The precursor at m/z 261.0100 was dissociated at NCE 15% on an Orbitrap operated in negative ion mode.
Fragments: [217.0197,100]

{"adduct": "[M-H]-", "neutral_mass": "262.0177", "formula": "C7H4F6N2O2", "fragments": "217.0197 C6H3F6N2-", "groups": "carboxylic acid, pyrazole, trifluoromethyl", "smiles": "Cn1nc(C(F)(F)F)c(C(=O)O)c1C(F)(F)F"}
